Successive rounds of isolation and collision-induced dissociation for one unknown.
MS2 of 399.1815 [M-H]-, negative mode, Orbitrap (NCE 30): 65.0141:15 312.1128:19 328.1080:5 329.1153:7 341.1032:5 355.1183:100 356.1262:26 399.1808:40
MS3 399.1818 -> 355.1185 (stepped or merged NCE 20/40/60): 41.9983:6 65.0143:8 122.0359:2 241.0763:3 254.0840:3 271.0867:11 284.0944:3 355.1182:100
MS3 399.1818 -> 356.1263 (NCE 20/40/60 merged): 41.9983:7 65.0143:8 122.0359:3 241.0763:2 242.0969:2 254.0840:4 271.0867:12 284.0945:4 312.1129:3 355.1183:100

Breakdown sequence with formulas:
C24H23N4O2- -(C3H8)-> C21H15N4O2-
C24H23N4O2- -(C3H7)-> C21H16N4O2-
Question: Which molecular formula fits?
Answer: C24H24N4O2
Question: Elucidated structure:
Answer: Cc1[nH]nc2c1C(c1cc(CO)cc(-c3ccccc3)c1)(C(C)C)C(C#N)=C(N)O2
Question: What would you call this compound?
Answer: SHIN1
